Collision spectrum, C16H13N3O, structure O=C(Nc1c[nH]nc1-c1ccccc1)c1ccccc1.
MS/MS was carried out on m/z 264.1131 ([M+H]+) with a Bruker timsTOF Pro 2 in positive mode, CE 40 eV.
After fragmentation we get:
LARGE (> 30 %): [77.040 [C6H5+], 105.034 [C7H5O+]]
SMALL (≤ 5 %): [168.056 [C10H6N3+], 217.089]
